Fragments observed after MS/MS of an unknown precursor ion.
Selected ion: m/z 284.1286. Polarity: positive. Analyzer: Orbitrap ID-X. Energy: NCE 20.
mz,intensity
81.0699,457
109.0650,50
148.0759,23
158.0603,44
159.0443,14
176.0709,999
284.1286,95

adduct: [M+H-H2O]+
formula: C17H19NO4
rdbe: 9
smiles: O=C(NCC(O)c1ccc(-c2ccco2)o1)C1CC=CCC1
